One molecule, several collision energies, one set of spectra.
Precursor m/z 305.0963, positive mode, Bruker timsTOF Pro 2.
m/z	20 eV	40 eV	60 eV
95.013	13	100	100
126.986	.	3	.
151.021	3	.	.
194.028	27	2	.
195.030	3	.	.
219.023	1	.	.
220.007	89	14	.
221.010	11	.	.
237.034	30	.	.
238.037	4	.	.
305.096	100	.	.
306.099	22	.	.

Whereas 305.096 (C15H17N2O3S+) is the most intense fragment under gentle conditions, 95.013 (C5H3O2+) prevails under harsh ones.
{"adduct": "[M+H]+", "fragments": "237.034 C10H9N2O3S+; 220.007 C10H6NO3S+; 194.028 C9H8NO2S+; 95.013 C5H3O2+", "formula": "C15H16N2O3S", "smiles": "O=C(Nc1ccc(C(=O)NCC2CCC2)s1)c1ccco1"}
